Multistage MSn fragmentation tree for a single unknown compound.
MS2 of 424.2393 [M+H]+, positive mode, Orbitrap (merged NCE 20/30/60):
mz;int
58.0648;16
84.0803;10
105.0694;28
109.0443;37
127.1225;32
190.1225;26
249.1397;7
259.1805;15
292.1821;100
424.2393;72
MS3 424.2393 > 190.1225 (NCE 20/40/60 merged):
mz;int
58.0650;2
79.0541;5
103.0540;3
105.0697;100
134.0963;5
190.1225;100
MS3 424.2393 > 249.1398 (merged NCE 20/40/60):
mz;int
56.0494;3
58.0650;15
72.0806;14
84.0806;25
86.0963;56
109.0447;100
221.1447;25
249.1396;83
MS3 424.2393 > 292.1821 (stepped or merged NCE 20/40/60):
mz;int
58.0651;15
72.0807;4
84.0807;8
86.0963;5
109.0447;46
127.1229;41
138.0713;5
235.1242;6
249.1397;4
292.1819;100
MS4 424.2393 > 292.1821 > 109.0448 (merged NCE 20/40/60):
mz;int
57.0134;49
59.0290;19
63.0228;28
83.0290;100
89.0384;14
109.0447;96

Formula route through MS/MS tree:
C25H31FN3O2+ -(C13H15FN2O)-> C12H16NO+
C25H31FN3O2+ -(C11H13NO)-> C14H18FN2O+
C25H31FN3O2+ -(C9H8O)-> C16H23FN3O+ -(C9H17N3O)-> C7H6F+
1. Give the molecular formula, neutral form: C25H30FN3O2
2. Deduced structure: Cc1cccc(CC(=O)N2CCCN(C3CCN(Cc4ccc(F)cc4)C3=O)CC2)c1
3. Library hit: 1-[(4-FLUOROPHENYL)METHYL]-3-{4-[2-(3-METHYLPHENYL)ACETYL]-1,4-DIAZEPAN-1-YL}PYRROLIDIN-2-ONE
